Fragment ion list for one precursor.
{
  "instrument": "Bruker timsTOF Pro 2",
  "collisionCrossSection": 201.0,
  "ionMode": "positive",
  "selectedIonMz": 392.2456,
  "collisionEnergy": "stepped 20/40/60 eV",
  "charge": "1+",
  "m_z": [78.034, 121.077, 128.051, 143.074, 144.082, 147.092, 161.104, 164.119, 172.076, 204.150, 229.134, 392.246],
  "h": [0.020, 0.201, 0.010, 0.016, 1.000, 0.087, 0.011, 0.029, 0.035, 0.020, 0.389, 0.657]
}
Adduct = [M+H]+
Formula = C23H29N5O
Smiles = CC(CN1CCN(c2ccccn2)CC1)NC(=O)Cc1cn(C)c2ccccc12
